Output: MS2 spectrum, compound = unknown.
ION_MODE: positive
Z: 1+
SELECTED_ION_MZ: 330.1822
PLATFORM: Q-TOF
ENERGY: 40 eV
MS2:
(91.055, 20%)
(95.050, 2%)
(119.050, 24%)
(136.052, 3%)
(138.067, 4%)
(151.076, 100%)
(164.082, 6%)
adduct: [M+H]+
formula: C18H23N3O3
smiles: c1cnc(NC(C)c2ccc(OC(C)C)c(OC)c2)cc1C(N)=O
